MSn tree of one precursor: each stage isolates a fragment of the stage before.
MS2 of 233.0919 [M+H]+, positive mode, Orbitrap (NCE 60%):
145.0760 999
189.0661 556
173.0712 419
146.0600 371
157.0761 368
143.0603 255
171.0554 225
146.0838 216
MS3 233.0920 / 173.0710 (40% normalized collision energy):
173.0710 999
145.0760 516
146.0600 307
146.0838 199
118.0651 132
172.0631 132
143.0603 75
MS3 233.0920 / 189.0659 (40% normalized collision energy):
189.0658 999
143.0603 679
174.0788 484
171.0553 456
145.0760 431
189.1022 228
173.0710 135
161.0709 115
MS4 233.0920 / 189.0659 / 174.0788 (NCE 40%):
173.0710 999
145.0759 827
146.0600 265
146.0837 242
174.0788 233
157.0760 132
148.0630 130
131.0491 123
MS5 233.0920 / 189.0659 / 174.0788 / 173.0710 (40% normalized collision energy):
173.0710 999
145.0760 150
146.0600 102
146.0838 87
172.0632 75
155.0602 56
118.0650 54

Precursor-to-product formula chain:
C12H13N2O3+, minus C2H4O2 gives C10H9N2O+
C12H13N2O3+, minus C2H4O gives C10H9N2O2+
What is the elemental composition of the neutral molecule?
C12H12N2O3
Give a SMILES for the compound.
COc1ccccc1-n1ncc(C(=O)O)c1C
